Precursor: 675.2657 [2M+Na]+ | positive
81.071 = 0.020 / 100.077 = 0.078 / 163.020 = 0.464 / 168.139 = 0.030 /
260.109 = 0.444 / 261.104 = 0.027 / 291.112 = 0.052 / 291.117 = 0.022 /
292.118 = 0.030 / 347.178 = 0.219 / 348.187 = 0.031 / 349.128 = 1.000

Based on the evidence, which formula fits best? C17H18N4O3
Anything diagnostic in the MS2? 100.077 = methylene-morpholinium
Proposed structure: Cc1nnc(C2COCCN2C(=O)Cc2c[nH]c3ccccc23)o1
Instrument: Bruker timsTOF Pro 2
Which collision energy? 60 eV
Collision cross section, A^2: 246.3
